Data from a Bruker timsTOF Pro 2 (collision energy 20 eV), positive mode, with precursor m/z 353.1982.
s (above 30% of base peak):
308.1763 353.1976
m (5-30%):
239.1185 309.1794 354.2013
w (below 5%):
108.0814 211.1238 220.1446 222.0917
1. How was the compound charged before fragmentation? [M+H]+
2. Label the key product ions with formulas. 308.1763 C19H22N3O+, 239.1185 C15H15N2O+, 220.1446 C12H18N3O+
3. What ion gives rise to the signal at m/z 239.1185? C15H15N2O+
4. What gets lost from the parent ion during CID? CH3NO (formamide (or NH3 + CO)) to 308.1763
5. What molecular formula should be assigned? C20H24N4O2
6. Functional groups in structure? amide, primary amine, tertiary amine, benzene ring, pyrrolidine
7. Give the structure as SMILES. NC(=O)C1CCCN1Cc1cccc(NC(=O)C(N)c2ccccc2)c1
